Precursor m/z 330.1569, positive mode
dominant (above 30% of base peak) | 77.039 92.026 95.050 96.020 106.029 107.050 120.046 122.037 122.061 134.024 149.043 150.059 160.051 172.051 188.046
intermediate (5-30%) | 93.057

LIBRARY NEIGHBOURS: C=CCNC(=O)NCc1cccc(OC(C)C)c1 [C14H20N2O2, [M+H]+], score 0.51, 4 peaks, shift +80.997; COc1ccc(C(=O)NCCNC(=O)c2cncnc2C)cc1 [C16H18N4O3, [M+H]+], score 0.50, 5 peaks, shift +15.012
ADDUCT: [M+H]+
NEUTRAL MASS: 329.1488
CANDIDATE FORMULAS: C16H19N5O3 (+2.5 ppm), C12H27NO7S (-3.6 ppm), C12H23F3N3O2P (+4.9 ppm); 41 CHNOPSFCl formulas within 10 ppm
FORMULA: C16H19N5O3
GROUPS: methoxy, benzene ring
SMILES: COc1ccc(-c2noc(-c3cn(C(C)(C)C)nn3)n2)c(OC)c1
INSTRUMENT: Bruker timsTOF Pro 2
COLLISION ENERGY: 60 eV
CCS: 187.6
